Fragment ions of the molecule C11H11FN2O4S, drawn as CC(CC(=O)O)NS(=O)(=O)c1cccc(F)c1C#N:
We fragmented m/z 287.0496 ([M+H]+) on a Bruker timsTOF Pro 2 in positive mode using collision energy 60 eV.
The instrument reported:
mz,intensity,formula
63.0237,2,
73.0088,3,
90.0337,25,
96.0376,3,C6H5F+
99.0113,3,
100.0184,59,C7H2N+
117.0442,4,
118.0281,3,
119.0340,2,
120.0252,100,C7H3FN+
138.0356,18,
148.0311,37,
183.9871,5,C7H3FNO2S+
